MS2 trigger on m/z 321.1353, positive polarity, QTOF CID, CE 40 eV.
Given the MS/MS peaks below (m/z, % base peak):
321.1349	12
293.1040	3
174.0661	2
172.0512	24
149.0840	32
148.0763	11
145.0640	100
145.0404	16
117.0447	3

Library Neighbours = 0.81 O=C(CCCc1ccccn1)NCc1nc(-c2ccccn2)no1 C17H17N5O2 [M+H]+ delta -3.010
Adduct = [M+H]+
Neutral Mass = 320.1273
Formula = C18H16N4O2
Neutral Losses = C2H4 (ethylene) to 293.1040
Smiles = O=C(c1ccc(-n2cnnc2)cc1)N1CCCc2cccc(O)c21
